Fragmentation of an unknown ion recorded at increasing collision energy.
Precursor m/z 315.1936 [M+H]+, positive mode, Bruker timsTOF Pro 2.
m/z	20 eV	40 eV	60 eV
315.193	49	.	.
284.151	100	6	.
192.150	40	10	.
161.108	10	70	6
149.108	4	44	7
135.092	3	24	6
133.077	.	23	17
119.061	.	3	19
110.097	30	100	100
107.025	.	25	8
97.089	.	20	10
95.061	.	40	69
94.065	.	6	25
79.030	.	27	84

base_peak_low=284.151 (C15H18N5O+); base_peak_high=110.097 (C7H12N+)
For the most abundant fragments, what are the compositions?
284.151 C15H18N5O+; 192.150 C11H18N3+; 161.108 C10H13N2+; 149.108 C9H13N2+; 135.092 C8H11N2+; 133.077 C8H9N2+; 119.061 C7H7N2+; 110.097 C7H12N+
Determine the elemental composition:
C16H22N6O
Structure, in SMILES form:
CN1CCCC(CNC(=O)c2cnccn2)C1c1ccnn1C
